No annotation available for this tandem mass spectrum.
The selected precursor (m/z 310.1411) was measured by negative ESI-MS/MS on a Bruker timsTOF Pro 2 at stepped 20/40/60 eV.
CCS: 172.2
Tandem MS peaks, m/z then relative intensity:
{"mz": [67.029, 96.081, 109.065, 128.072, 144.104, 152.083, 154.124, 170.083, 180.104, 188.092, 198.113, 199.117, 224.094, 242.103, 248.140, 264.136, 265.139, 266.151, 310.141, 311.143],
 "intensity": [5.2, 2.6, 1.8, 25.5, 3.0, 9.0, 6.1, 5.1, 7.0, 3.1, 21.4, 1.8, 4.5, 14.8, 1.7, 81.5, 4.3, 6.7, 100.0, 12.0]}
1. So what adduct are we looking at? [M+HCOO]-
2. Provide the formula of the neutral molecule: C13H19N3O3
3. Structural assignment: Cn1cc(CCC(=O)NC2CCCC2C(=O)O)cn1
4. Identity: rac-(1R,2S)-2-[3-(1-methyl-1H-pyrazol-4-yl)propanamido]cyclopentane-1-carboxylic acid
